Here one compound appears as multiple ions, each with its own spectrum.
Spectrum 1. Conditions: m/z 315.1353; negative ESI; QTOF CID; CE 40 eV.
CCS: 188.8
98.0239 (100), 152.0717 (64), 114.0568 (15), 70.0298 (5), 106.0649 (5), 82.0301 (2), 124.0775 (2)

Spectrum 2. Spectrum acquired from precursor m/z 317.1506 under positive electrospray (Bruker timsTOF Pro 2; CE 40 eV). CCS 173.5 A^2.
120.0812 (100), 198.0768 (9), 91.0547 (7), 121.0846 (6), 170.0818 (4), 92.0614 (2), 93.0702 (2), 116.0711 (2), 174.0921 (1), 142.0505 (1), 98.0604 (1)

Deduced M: 316.1426 from 315.1353 as [M-H]-; 316.1433 from 317.1506 as [M+H]+.
- Chemical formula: C17H20N2O4
- Main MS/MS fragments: from the [M+H]+ precursor, 198.0768 C9H12NO4+; 170.0818 C8H12NO3+; 120.0812 C8H10N+; 91.0547 C7H7+
- Inferred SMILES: Cc1ccc(N2CC(C(=O)N3CCC(C(=O)O)C3)CC2=O)cc1
